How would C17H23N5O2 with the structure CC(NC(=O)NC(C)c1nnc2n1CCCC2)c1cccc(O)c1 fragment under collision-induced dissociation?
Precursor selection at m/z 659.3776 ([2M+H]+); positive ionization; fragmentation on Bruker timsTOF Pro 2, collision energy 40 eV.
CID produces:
m/e | 124.088 | 150.103 | 167.130 | 193.109 | 210.136 | 330.193
Intensity | 4 | 6 | 54 | 23 | 3 | 100
Collision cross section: 239.4
